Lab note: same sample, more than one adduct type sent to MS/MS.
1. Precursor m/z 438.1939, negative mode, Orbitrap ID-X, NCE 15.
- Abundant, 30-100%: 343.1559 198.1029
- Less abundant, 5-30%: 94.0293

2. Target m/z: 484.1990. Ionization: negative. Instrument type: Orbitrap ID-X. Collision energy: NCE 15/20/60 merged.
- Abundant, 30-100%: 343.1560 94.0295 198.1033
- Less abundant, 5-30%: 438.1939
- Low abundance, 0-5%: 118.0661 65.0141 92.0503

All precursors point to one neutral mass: 439.2012 from 438.1939 as [M-H]-, 439.2008 from 484.1990 as [M+HCOO]-.
Formula	C26H25N5O2
Fragments	from the [M-H]- precursor, 343.1559 C21H19N4O-, 198.1029 C12H12N3-, 94.0293 C5H4NO-
Smiles	O=C(Nc1cc(C2CC2)nn1-c1ccccc1)NC(Cn1ccccc1=O)c1ccccc1
